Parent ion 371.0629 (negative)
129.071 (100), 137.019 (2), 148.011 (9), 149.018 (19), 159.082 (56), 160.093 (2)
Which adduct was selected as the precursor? [M-H]-
How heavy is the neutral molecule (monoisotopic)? 372.0699
Based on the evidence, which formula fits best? C19H17ClN2O2S
Peak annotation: 159.082 C11H11O-, 149.018 C7H5N2S-, 129.071 C10H9-
Which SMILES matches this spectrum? O=C(Nc1nc2ccccc2s1)C1(c2ccc(Cl)cc2)CCOCC1
Instrument: Bruker timsTOF Pro 2
Which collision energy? 60 eV
Collision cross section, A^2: 190.6
